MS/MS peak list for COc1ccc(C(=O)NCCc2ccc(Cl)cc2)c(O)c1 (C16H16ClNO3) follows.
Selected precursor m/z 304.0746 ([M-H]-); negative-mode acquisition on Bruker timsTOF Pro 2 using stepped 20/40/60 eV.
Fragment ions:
304.074[1.00] C16H15ClNO3- / 166.051[0.57] C8H8NO3- / 135.009[0.17] C7H3O3- / 151.027[0.15] C7H5NO3- / 133.017[0.13] C7H3NO2- / 148.040[0.09] C8H6NO2- / 108.021[0.07] / 91.018[0.07] C6H3O- / 164.035[0.07] C8H6NO3- / 105.022[0.06] C6H3NO- / 121.030[0.05] C7H5O2-
CCS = 175.3
